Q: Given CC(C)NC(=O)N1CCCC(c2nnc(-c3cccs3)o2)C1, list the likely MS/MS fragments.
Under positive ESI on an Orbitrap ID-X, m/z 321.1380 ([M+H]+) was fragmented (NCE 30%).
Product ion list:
110.990/6;137.017/7 C6H5N2S+;148.074/4 C7H8N4+;150.996/4 C6H3N2OS+;207.059/37 C10H11N2OS+;236.085/100 C11H14N3OS+;262.064/50 C12H12N3O2S+
